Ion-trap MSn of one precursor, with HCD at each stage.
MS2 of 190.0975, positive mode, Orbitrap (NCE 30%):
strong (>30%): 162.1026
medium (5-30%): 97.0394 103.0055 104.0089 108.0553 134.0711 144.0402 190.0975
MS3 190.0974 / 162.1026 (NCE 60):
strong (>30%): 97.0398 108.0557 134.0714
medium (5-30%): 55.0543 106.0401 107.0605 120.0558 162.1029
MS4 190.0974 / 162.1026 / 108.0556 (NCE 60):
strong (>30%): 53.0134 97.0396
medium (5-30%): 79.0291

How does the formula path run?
C10H12N3O+, minus CO gives C9H12N3+, minus C4H6 gives C5H6N3+
Adduct	[M+H-H2O]+
Formula	C10H13N3O2
Smiles	O=C(O)C1CCCN(c2ncccn2)C1
